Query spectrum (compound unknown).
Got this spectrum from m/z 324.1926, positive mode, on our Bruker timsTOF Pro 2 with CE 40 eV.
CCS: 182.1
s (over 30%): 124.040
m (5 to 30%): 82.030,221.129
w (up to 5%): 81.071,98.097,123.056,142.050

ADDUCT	[M+H]+
FORMULA	C16H25N3O4
SMILES	CCCCC(NC(=O)c1nc(C)oc1C)C(O)C(=O)NC1CC1
NAME	N-cyclopropyl-3-[(2,5-dimethyl-1,3-oxazol-4-yl)formamido]-2-hydroxyheptanamide
